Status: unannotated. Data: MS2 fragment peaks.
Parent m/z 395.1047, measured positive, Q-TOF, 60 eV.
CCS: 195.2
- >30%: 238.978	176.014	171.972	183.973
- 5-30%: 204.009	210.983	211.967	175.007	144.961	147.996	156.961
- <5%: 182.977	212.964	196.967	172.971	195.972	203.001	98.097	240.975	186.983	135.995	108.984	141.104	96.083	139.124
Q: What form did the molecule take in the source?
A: [M+H]+
Q: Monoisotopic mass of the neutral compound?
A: 394.0963
Q: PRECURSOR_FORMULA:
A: C18H21Cl2N4O2+
Q: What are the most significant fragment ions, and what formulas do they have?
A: 238.978 C10H5Cl2N2O+, 210.983 C9H5Cl2N2+, 144.961 C6H3Cl2+
Q: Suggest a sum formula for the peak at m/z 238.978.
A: C10H5Cl2N2O+
Q: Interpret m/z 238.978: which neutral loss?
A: C8H16N2O
Q: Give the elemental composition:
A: C18H20Cl2N4O2
Q: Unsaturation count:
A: 10
Q: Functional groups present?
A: amide, benzene ring, piperidine, pyrazole, aryl chloride
Q: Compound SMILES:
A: CC(=O)NCC1CCCN(C(=O)c2cnn(-c3ccc(Cl)cc3Cl)c2)C1
